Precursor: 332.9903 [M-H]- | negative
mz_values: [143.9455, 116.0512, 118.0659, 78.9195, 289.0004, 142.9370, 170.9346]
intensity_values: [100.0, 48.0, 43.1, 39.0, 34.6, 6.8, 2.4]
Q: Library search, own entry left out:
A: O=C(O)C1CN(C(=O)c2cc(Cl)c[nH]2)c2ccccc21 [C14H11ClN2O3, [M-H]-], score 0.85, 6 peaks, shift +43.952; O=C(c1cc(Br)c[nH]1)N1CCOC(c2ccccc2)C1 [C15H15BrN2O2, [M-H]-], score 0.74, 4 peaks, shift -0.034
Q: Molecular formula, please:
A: C14H11BrN2O3
Q: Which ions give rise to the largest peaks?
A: 289.0004 C13H10BrN2O-, 143.9455 C4H3BrN-, 118.0659 C8H8N-, 116.0512 C8H6N-, 78.9195 Br-
Q: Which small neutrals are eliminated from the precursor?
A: CO2 (carbon dioxide) to 289.0004
Q: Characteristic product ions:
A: 78.9195 = bromide
Q: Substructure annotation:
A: carboxylic acid; amide; benzene ring; aryl bromide
Q: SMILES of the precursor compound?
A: O=C(O)C1CN(C(=O)c2cc(Br)c[nH]2)c2ccccc21
Q: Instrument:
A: Bruker timsTOF Pro 2
Q: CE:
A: 40 eV
Q: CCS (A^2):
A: 164.4
